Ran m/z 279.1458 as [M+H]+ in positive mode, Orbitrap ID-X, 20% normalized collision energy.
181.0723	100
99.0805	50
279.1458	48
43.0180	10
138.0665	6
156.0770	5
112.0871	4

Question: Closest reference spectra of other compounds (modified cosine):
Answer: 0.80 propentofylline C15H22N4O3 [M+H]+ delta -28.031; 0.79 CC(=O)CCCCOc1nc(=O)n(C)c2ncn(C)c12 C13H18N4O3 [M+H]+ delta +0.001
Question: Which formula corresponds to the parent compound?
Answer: C13H18N4O3
Question: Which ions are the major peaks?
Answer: 181.0723 C7H9N4O2+, 99.0805 C6H11O+, 43.0180 C2H3O+
Question: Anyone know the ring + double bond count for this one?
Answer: 7
Question: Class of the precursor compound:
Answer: Organoheterocyclic compounds > Imidazopyrimidines > Purines and purine derivatives
Question: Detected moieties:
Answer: ketone, imidazole, pyrimidine
Question: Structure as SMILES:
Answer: CC(=O)CCCCn1c(=O)c2c(ncn2C)n(C)c1=O
Question: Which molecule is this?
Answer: pentoxifylline
